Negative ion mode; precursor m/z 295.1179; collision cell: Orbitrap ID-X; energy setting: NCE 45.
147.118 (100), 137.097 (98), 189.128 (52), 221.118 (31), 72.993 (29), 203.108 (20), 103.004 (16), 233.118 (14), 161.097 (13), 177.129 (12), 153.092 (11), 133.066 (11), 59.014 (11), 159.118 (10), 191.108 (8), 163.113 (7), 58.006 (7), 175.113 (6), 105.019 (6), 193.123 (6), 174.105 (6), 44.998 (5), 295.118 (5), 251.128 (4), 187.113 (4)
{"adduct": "[M-H]-", "formula": "C15H20O6", "fragments": "233.118 C14H17O3-, 221.118 C13H17O3-, 203.108 C13H15O2-, 189.128 C13H17O-, 147.118 C11H15-, 137.097 C9H13O-, 103.004 C3H3O4-, 72.993 C2HO3-", "class": "Terpene lactones", "smiles": "CC1(C)CC2C=C(C(=O)O)C3COC(=O)C(O)(CO)C23C1"}
